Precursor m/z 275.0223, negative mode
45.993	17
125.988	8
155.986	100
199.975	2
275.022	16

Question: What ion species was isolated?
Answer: [M-H]-
Question: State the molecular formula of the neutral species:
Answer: C13H9ClN2O3
Question: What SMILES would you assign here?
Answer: O=C(Nc1ccccc1)c1cc([N+](=O)[O-])ccc1Cl
Question: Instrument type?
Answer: Orbitrap ID-X, MSn scans merged into one pseudo-MS2
Question: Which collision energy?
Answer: merged NCE 15/20/30/40/60
